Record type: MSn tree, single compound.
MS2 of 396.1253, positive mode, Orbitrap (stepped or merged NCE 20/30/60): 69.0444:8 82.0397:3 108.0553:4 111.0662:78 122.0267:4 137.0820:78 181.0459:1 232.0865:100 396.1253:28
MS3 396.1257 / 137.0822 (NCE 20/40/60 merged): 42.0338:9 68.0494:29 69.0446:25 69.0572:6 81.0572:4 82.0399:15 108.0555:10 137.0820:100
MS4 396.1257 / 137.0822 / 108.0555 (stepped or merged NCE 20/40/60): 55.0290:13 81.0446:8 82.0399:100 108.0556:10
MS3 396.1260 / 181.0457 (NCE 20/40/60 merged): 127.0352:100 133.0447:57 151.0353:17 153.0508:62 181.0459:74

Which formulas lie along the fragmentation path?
C17H23ClN5O2S+, minus C11H14ClNO2S gives C6H9N4+, minus CH3N gives C5H6N3+
- Which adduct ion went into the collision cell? [M+H]+
- Assigned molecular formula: C17H22ClN5O2S
- Please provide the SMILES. CC(NS(C)(=O)=O)c1nnc(N2CC=C(c3cccc(Cl)c3)CC2)n1C
